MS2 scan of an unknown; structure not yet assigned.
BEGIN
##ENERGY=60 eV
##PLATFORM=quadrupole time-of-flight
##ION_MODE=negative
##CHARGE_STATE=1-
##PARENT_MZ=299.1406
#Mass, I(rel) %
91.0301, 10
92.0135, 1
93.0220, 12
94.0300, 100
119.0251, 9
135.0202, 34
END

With [M-H]- as the ion type, we get M = 299.1406 + 1.0073 = 300.1479.
Formula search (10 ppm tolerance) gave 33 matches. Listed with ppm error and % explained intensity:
C10H20N8OS -0.7 ppm, 100%
C17H20N2O3 +1.6 ppm, 100%
C14H21FN2O4 -2.2 ppm, 100%
Parsimony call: C17H20N2O3 (+1.6 ppm, RDBE 9) beats C10H20N8OS, which covers the fragments equally but needs more heteroatom kinds.
Fragment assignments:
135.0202 C6H3N2O2-, loss of C11H16O
119.0251 C6H3N2O-, loss of C11H16O2
94.0300 C5H4NO-, loss of C12H15NO2
93.0220 C5H3NO-, loss of C12H16NO2
91.0301 C5H3N2-, loss of C12H16O3
Q: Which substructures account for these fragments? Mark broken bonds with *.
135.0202 *NC(=O)c1ccc(O)nc1
119.0251 *NC(=O)c1ccc(*)nc1
94.0300 *c1ccc(O)nc1
93.0220 *c1ccc(O)nc1
Everything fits CC(C)OCc1ccc(CNC(=O)c2ccc(O)nc2)cc1, a C17H20N2O3 molecule.
